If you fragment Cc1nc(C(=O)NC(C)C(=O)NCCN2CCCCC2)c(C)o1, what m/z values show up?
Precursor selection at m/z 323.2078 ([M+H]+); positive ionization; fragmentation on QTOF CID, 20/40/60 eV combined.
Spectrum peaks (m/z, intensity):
82.0286=89; 112.1122=168; 124.0396=999; 129.1391=46; 167.0820=344; 238.1192=158; 305.1971=28; 323.2081=681
